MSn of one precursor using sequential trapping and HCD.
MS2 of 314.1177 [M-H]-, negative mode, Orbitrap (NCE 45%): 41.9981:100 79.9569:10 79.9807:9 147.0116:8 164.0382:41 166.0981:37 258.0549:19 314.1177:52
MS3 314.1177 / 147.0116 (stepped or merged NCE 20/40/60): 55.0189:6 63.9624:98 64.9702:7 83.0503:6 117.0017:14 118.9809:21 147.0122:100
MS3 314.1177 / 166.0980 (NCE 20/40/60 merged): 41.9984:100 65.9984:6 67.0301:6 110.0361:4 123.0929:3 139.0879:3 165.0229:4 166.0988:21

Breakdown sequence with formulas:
C13H20N3O4S-, minus C8H13N3O gives C5H7O3S-
C13H20N3O4S-, minus C5H8O3S gives C8H12N3O-
Proposed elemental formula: C13H21N3O4S. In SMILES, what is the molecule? O=C(NS(=O)(=O)C1CCCOC1)c1cnn(C(C)(C)C)c1.
